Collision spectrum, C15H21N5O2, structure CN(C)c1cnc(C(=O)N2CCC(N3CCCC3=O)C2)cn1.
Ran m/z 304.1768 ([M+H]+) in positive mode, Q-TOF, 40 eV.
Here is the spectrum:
m/e	80.037	95.061	122.072	150.067
Int.	12	100	33	58
ion	C4H4N2+	C5H7N2+	C6H8N3+	C7H8N3O+
Collision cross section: 171.1
